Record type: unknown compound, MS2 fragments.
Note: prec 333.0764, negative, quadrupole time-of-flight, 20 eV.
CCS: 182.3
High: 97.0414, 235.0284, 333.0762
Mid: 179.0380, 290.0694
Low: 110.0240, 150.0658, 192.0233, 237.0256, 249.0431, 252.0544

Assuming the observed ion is [M-H]-, M is 333.0764 + 1.0073 = 334.0837 Da.
100 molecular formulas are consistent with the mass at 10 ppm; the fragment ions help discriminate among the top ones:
C12H18N2O7S +0.6 ppm, 100%
C15H15ClN4O3 +1.2 ppm, 99%
C11H13F3N6OS +3.9 ppm, 100%
Equally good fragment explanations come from C15H15ClN4O3 and C12H18N2O7S. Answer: C15H15ClN4O3, with +1.2 ppm error and RDBE 10.
Explained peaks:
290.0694 C14H13ClN3O2-, loss of isocyanic acid (CHNO)
235.0284 C11H8ClN2O2-, loss of C4H6N2O
179.0380 C9H8ClN2-, loss of C6H6N2O3
97.0414 C4H5N2O-, loss of C11H9ClN2O2
Interpreted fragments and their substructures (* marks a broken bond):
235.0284 *C(=O)NC1CCN(c2ccc(Cl)cc2)C1=O
97.0414 *Nc1cc(C)no1
Spectrum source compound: Cc1cc(NC(=O)NC2CCN(c3ccc(Cl)cc3)C2=O)on1, C15H15ClN4O3.
